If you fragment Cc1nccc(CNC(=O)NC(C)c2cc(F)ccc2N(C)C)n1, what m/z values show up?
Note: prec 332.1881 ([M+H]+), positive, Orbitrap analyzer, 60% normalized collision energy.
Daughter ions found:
dominant, 30-100% | 136.0558 [C8H7FN+], 151.0792 [C9H10FN+], 166.1028 [C10H13FN+]
intermediate, 5-30% | 107.0604 [C6H7N2+]
minor, 0-5% | 124.0870 [C6H10N3+]
